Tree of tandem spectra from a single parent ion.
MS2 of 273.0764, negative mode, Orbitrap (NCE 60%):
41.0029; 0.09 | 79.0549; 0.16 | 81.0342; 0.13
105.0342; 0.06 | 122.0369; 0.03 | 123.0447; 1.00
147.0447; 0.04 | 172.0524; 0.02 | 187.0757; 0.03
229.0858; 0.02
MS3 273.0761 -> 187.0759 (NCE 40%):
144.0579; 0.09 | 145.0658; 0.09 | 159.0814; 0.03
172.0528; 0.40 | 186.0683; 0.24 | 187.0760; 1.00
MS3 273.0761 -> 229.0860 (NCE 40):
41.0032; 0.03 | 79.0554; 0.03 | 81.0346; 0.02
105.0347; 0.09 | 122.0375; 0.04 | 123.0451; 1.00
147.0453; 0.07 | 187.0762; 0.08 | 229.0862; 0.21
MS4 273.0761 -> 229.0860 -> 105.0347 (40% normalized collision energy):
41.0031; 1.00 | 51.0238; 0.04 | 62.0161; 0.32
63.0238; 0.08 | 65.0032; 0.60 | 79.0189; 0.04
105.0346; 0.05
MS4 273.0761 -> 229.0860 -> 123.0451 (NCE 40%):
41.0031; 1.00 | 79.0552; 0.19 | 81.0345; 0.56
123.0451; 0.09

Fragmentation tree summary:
C15H13O5- -(C3H2O3)-> C12H11O2-
C15H13O5- -(CO2)-> C14H13O3- -(C7H8O2)-> C7H5O-
C15H13O5- -(CO2)-> C14H13O3- -(C7H6O)-> C7H7O2-
adduct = [M-H]-
formula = C15H14O5
np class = Shikimates and Phenylpropanoids / Phenolic acids (C6-C1) / Simple phenolic acids
smiles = c1c(Oc2cc(C)cc(O)c2)cc(C)c(C(=O)O)c1O
name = 10-deoxygerfelin
